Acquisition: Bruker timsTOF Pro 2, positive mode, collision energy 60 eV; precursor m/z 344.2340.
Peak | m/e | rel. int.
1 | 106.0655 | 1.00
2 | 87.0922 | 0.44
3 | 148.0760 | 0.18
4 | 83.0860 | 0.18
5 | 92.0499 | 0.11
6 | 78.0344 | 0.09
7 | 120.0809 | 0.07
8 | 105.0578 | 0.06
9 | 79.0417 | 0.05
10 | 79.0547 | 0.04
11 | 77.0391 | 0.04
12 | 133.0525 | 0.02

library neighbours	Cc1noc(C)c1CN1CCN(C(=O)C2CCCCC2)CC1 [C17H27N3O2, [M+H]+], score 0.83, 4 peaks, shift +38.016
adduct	[M+H]+
neutral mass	343.2260
candidate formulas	C20H29N3O2 (+2.2 ppm), C10H30FN9OS (-3.2 ppm), C10H27F2N9O2 (+3.3 ppm); 21 CHNOPSFCl formulas within 10 ppm
formula	C20H29N3O2
precursor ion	C20H30N3O2+
fragments	148.0760 C9H10NO+; 106.0655 C7H8N+; 87.0922 C4H11N2+
smiles	CC(CC(=O)N1CCN(C(=O)C2CCCCC2)CC1)c1cccnc1
